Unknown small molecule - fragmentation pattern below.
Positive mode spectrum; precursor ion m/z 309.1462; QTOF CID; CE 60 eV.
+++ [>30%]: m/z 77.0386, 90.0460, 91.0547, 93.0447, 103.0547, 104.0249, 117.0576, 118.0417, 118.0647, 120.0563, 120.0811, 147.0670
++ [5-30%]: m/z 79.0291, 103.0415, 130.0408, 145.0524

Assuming [M+H]+, what neutral mass results? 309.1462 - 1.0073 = 308.1389 Da.
Taking C16H16N6O from the 36 candidates at 10 ppm (+1.2 ppm error, RDBE 12).
Main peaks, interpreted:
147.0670 C7H7N4+, loss of C9H10N2O
120.0811 C8H10N+, loss of C8H7N5O
118.0647 C8H8N+, loss of C8H9N5O
117.0576 C8H7N+, loss of C8H10N5O
104.0249 C5H2N3+, loss of C11H15N3O
90.0460 C7H6+, loss of C9H11N6O
77.0386 C6H5+, loss of C10H12N6O; phenyl
Fragmentation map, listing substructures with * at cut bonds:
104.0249 *c1nccnc1C#N
77.0386 *c1ccc(*)cc1
These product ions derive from N1(c2nccnc2C#N)CCN(c2ccc(C(N)=O)cc2)CC1, molecular formula C16H16N6O.
